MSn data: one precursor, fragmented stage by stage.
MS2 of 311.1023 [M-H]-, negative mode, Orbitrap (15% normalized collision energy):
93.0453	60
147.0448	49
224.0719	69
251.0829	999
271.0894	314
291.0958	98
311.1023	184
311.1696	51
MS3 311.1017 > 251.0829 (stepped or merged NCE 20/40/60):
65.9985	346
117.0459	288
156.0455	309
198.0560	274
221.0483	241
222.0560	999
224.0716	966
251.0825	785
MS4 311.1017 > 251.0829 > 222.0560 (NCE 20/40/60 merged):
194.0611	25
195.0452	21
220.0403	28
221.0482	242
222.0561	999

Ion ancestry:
C15H14F3N2O2- -(F3H3)-> C15H11N2O2- -(CH3N)-> C14H8NO2-
Composition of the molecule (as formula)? C15H15F3N2O2
Assigned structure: N#CCCCNC(=O)C1Cc2ccccc2OC1C(F)(F)F
